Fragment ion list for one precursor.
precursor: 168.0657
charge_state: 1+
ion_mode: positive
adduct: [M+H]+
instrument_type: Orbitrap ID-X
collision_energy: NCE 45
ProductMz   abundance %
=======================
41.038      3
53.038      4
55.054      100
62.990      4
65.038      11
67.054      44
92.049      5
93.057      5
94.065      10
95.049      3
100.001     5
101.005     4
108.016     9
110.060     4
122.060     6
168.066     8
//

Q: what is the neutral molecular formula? C8H9NO3. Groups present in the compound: carboxylic acid. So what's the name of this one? 2-(cyclopropylmethyl)-1,3-oxazole-4-carboxylic acid. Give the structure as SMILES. O=C(O)c1coc(CC2CC2)n1.
